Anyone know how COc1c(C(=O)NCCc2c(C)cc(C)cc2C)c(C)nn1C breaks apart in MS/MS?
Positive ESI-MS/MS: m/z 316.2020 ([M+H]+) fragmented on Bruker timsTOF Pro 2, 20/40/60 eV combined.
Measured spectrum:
# > 30 %
139.051 [C6H7N2O2+],153.066 [C7H9N2O2+],161.133,316.203 [C18H26N3O2+]
# 5–30 %
91.055 [C7H7+],105.070 [C8H9+],119.086 [C9H11+],127.087 [C6H11N2O+],131.086 [C10H11+],133.102 [C10H13+],138.043 [C6H6N2O2+],147.117 [C11H15+]
Ion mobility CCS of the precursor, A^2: 178.7
